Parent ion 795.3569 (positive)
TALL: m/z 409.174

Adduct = [2M+Na]+
Neutral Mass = 386.1842
Formula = C21H26N2O5
Fragments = 409.174 C21H26N2NaO5+
Instrument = Bruker timsTOF Pro 2
Collision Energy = 20 eV
Ccs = 265.0
